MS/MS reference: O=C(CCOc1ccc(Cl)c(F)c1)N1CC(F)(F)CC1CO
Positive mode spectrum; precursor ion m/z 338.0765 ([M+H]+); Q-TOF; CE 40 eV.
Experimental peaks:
159.0012 : 1.000 "C7H5ClFO+"
120.0626 : 0.667 "C5H8F2N+"
138.0734 : 0.653 "C5H10F2NO+"
131.0069 : 0.191
201.0119 : 0.163
128.9907 : 0.146 "C6H3ClF+"
95.0298 : 0.096
80.0505 : 0.093
192.0841 : 0.083 "C8H12F2NO2+"
118.0667 : 0.076 "C5H9FNO+"
174.0729 : 0.076 "C8H10F2NO+"
100.0563 : 0.069 "C5H7FN+"
81.0344 : 0.048
156.9975 : 0.040
74.0414 : 0.030 "C3H5FN+"
121.0458 : 0.025 "C5H7F2O+"
